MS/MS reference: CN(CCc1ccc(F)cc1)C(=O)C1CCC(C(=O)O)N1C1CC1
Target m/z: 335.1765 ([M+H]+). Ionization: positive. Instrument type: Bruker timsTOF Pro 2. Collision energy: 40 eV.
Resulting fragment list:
strong (>30%): 108.0810 [C7H10N+] 154.0869
medium (5-30%): 68.0496 [C4H6N+] 110.0967 [C7H12N+] 123.0610 [C8H8F+] 126.0913 [C7H12NO+]
weak (<5%): 80.0494 [C5H6N+] 81.0700 [C6H9+]
